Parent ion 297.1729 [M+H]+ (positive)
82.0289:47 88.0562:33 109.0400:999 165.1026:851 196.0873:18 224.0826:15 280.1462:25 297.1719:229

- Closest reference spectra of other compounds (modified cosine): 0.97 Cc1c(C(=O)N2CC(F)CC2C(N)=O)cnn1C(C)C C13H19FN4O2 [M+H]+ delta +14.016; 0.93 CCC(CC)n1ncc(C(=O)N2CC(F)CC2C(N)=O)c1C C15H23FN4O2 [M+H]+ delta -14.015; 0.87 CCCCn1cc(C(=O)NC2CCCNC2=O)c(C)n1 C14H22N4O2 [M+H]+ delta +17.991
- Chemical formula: C14H21FN4O2
- Which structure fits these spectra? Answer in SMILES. c1(C(=O)N2CC(F)CC2C(N)=O)cnn(CC(C)C)c1C
- Which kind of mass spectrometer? Bruker timsTOF Pro 2
- Energy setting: 20/40/60 eV combined
- CCS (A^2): 243.0
